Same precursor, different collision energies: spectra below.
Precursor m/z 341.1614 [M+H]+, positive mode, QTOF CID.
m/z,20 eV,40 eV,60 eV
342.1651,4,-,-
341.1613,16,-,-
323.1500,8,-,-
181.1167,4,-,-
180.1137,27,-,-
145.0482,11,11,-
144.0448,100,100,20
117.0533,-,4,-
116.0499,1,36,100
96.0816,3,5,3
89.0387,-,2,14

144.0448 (C9H6NO+) dominates at low energy and 116.0499 (C8H6N+) at high energy.
MolecularFormula: C18H20N4O3. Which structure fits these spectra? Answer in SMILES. c1cc(C(=O)N2CCCC(O)(Cc3nc(C)no3)C2)c2[nH]ccc2c1.
